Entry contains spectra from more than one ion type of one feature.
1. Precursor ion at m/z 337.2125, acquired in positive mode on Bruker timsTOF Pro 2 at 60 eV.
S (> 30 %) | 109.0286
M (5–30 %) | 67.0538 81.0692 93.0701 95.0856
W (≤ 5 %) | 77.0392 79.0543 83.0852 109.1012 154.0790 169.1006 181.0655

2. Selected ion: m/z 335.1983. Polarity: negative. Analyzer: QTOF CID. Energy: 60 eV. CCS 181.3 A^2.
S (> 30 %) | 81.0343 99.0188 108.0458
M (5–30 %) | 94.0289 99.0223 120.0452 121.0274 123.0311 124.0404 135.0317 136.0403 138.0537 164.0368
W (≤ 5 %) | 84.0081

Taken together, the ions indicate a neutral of 336.2052 from 337.2125 as [M+H]+; 336.2056 from 335.1983 as [M-H]-.
Formula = C18H28N2O4
Fragments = from the [M+H]+ precursor, 109.0286 C6H5O2+; 95.0856 C7H11+; 93.0701 C7H9+; 81.0692 C6H9+; 67.0538 C5H7+
Smiles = Cc1occc1C(=O)NCC(=O)NC1(CO)CC(C)CC(C)(C)C1
Name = N-[1-(hydroxymethyl)-3,3,5-trimethylcyclohexyl]-2-[(2-methylfuran-3-yl)formamido]acetamide
